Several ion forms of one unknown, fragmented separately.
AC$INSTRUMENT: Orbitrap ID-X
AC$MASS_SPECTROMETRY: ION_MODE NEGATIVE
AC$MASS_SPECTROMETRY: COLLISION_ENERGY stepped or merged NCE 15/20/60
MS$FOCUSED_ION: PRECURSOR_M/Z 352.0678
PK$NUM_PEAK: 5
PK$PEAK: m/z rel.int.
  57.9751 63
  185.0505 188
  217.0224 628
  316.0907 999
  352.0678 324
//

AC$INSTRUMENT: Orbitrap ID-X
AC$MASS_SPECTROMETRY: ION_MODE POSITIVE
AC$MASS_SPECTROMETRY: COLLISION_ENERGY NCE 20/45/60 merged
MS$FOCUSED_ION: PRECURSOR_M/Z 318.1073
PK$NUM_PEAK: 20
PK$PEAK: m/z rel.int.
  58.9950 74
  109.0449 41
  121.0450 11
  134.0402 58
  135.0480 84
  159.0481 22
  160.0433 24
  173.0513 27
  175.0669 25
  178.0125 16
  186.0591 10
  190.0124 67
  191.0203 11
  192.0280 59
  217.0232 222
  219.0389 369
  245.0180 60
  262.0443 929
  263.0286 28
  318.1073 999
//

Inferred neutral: 317.0984 from 352.0678 as [M+Cl]-, 317.1000 from 318.1073 as [M+H]+
{"formula": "C16H16FN3OS", "fragments": "from the [M+H]+ precursor, 262.0443 C12H9FN3OS+; 245.0180 C12H6FN2OS+; 219.0389 C11H8FN2S+; 217.0232 C11H6FN2S+; 109.0449 C7H6F+", "smiles": "CC(C)(C)NC(=O)c1csc2nc(-c3ccc(F)cc3)cn12"}
